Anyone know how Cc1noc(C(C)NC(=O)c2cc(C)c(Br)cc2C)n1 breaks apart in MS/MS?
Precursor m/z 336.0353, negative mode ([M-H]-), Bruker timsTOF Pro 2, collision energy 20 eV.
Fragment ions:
{336.032|21.9 = C14H15BrN3O2-; 295.008|100.0; 252.001|4.2 = C11H11BrNO-; 249.987|35.7; 225.987|33.5 = C9H9BrNO-; 78.917|5.2}
